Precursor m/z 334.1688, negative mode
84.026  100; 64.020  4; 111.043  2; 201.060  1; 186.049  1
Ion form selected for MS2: [M-H]-. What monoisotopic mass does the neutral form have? 335.1758. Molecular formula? C16H22FN5O2. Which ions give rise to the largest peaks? 84.026 C4H3FN-. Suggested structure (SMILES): Cn1nc(CC2CCCCC2NC(=O)c2cc(F)c[nH]2)n(C)c1=O. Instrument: Bruker timsTOF Pro 2. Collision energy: 60 eV. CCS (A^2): 182.9.
